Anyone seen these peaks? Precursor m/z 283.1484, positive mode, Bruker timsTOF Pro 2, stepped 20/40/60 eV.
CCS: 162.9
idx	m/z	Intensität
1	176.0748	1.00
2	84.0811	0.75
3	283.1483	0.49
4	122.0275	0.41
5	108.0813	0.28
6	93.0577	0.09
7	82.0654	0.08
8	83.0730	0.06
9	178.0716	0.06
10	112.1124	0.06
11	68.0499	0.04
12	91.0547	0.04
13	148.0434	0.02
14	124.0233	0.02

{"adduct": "[M+H]+", "candidate_formulas": "C14H22N2O2S (+3.3 ppm), C11H20F2N2O4 (+7.1 ppm), C16H23ClO2 (+8.7 ppm); 22 CHNOPSFCl formulas within 10 ppm", "formula": "C14H22N2O2S", "precursor_ion": "C14H23N2O2S+", "fragments": "176.0748 C7H14NO2S+, 122.0275 C3H8NO2S+, 84.0811 C5H10N+", "smiles": "CCS(=O)(=O)N1CCC(Nc2ccc(C)cc2)CC1", "name": "1-(ethanesulfonyl)-N-(4-methylphenyl)piperidin-4-amine"}
